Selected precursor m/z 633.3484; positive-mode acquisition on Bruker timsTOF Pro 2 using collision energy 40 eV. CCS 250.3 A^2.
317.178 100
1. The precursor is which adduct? [2M+H]+
2. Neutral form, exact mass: 316.1699
3. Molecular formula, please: C17H21FN4O
4. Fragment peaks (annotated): 317.178 C17H22FN4O+
5. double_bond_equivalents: 9
